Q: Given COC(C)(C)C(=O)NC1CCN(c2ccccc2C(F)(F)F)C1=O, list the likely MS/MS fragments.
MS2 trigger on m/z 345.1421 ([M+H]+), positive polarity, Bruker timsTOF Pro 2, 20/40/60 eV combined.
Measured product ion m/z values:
peak_list <- data.frame(mz = c(245.0902, 285.1220, 345.1434, 73.0656, 154.0470, 174.0530, 313.1163, 295.1063),
  intensity = c(100, 39, 30, 25, 25, 23, 19, 19),
  ion = c("C11H12F3N2O+", "C14H16F3N2O+", "C16H20F3N2O3+", "C4H9O+", NA, "C8H7F3N+", "C15H16F3N2O2+", "C15H14F3N2O+"))
